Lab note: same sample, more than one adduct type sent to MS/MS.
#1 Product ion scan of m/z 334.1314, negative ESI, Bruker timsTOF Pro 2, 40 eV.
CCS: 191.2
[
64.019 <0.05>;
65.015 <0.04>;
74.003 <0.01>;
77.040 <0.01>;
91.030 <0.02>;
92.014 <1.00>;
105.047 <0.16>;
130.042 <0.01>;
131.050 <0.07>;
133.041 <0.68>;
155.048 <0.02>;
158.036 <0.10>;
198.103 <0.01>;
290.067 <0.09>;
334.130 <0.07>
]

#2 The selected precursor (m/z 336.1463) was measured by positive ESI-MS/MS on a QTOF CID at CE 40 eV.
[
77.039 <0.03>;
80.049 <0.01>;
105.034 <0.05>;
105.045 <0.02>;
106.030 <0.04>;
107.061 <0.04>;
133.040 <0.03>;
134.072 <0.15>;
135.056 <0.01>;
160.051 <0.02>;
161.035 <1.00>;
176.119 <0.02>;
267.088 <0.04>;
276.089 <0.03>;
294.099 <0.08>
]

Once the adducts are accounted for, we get 335.1387 from 334.1314 as [M-H]-; 335.1390 from 336.1463 as [M+H]+.
Neutral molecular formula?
C18H17N5O2
What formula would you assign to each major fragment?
from the [M+H]+ precursor, 294.099 C15H12N5O2+, 161.035 C8H5N2O2+, 134.072 C7H8N3+, 107.061 C6H7N2+, 77.039 C6H5+
Connectivity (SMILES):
CC(C)n1ncc2cc(NC(=O)c3cc(-c4ccco4)[nH]n3)ccc21
